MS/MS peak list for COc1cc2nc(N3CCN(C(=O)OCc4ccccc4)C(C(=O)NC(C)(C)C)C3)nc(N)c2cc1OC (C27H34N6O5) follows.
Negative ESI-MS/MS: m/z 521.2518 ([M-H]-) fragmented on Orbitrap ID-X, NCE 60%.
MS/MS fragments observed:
230.0806 Th / 5; 217.0728 Th / 2 [C10H9N4O2-]; 215.0572 Th / 10 [C10H7N4O2-]; 167.0824 Th / 100 [C8H11N2O2-]; 111.0197 Th / 23
